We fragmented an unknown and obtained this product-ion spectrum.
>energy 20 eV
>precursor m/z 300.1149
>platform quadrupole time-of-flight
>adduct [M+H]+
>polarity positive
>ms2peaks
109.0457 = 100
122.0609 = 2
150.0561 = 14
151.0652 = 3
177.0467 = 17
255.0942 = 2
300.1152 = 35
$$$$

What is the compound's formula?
C16H14FN3O2
Structure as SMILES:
Fc1ccccc1Cc1noc(-c2noc3c2CCCC3)n1
